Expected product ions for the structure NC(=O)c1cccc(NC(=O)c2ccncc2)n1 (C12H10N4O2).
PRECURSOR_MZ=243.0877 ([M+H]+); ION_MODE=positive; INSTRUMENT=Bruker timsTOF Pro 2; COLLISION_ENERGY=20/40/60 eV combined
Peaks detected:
dominant [>30%] at m/z 78.0341 [C5H4N+], 79.0417 [C5H5N+], 106.0291 [C6H4NO+], 107.0362, 198.0668 [C11H8N3O+], 226.0616 [C12H8N3O2+], 243.0879 [C12H11N4O2+].
intermediate [5-30%] at m/z 119.0244 [C6H3N2O+].
Collision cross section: 155.1
